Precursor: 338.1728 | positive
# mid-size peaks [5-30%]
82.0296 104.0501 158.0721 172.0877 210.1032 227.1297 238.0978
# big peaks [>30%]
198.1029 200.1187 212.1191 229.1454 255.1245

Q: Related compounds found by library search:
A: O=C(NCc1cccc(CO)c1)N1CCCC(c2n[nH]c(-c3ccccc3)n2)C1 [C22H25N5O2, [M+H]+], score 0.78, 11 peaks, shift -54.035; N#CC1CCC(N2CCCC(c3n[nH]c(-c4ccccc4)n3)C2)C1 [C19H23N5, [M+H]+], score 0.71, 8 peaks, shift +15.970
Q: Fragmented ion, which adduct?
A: [M+H]+
Q: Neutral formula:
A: C17H19N7O
Q: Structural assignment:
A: Cn1nncc1C(=O)N1CCCC(c2nc(-c3ccccc3)n[nH]2)C1
Q: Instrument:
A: Bruker timsTOF Pro 2
Q: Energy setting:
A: 40 eV
Q: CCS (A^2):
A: 179.2
